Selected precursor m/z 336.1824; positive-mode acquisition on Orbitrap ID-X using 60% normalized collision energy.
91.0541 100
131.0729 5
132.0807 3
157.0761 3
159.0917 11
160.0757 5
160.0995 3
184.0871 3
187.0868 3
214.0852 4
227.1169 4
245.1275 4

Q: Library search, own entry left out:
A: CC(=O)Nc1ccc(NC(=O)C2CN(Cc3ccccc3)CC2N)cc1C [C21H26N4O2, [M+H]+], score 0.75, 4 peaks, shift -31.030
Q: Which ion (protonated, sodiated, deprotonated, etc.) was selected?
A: [M+H]+
Q: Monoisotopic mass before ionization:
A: 335.1746
Q: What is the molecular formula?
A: C19H21N5O
Q: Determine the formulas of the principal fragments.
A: 245.1275 C12H15N5O+; 214.0852 C11H10N4O+; 132.0807 C9H10N+; 131.0729 C9H9N+; 91.0541 C7H7+
Q: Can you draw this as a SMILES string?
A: Cc1ccc(Nc2n[nH]nc2C(=O)N(C)Cc2ccccc2)cc1C
